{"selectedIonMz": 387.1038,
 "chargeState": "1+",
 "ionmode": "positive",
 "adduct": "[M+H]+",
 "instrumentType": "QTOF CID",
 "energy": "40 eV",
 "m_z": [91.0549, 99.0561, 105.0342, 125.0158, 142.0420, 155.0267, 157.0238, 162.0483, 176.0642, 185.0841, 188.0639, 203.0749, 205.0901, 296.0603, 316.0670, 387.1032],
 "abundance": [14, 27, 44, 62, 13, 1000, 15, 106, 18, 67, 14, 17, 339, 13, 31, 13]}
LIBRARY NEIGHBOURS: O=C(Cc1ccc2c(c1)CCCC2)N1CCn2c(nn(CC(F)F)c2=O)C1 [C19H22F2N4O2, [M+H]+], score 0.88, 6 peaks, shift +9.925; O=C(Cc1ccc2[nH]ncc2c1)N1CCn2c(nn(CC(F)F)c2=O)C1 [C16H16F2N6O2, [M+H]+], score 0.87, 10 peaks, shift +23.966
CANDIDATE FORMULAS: C16H17ClF2N4O3 (+2.1 ppm), C14H19N4O7P (-6.8 ppm), C12H22N2O10S (-7.8 ppm); 180 CHNOPSFCl formulas within 10 ppm
FORMULA: C16H17ClF2N4O3
SMILES: COc1cccc(CC(=O)N2CCn3c(nn(CC(F)F)c3=O)C2)c1Cl
